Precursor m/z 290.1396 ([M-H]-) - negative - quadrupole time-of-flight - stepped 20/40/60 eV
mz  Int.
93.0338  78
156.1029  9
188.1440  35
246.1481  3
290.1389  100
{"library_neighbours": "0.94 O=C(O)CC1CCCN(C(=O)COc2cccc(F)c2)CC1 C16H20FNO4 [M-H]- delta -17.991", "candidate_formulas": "C16H21NO4 (-0.6 ppm), C11H22ClN5O2 (+2.3 ppm), C11H21F4NO3 (+3.8 ppm), C9H18FN7O3 (+4.7 ppm), C17H17N5 (-5.2 ppm); 16 CHNOPSFCl formulas within 10 ppm", "formula": "C16H21NO4", "smiles": "O=C(O)CC1CCCN(C(=O)COc2ccccc2)CC1", "name": "2-[1-(2-phenoxyacetyl)azepan-4-yl]acetic acid"}
